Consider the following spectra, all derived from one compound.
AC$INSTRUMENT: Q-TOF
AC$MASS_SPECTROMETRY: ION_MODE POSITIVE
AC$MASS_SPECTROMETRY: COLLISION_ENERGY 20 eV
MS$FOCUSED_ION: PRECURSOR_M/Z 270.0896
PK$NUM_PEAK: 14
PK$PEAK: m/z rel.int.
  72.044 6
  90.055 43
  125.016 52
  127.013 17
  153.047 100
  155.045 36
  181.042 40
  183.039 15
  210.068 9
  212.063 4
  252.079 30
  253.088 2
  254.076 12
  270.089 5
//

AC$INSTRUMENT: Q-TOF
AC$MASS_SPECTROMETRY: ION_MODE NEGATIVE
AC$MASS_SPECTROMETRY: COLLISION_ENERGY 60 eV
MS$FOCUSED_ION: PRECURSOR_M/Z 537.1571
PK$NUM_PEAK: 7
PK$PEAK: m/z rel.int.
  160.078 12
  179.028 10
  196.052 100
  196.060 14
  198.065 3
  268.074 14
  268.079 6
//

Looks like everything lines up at 269.0823 from 270.0896 as [M+H]+, 269.0822 from 537.1571 as [2M-H]- neutral.
{"formula": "C13H16ClNO3", "fragments": "from the [2M-H]- precursor, 268.074 C13H15ClNO3-, 196.052 C10H11ClNO-, 179.028 C10H8ClO-, 160.078 C10H10NO-", "smiles": "CC(Cc1cccc(Cl)c1)C(=O)NCCC(=O)O"}
